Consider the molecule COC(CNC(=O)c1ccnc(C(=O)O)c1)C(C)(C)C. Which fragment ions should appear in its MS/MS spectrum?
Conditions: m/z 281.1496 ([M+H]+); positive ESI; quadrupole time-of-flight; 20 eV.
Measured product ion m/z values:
ProductMz  Intensity  Ion
83.086  20  C6H11+
106.029  64  C6H4NO+
123.056  38  C6H7N2O+
135.056  76  C7H7N2O+
150.019  25  C7H4NO3+
167.045  36  C7H7N2O3+
179.046  32  C8H7N2O3+
205.134  23  C12H17N2O+
235.145  95  C13H19N2O2+
249.123  23  C13H17N2O3+
263.139  67  C14H19N2O3+
281.150  100  C14H21N2O4+
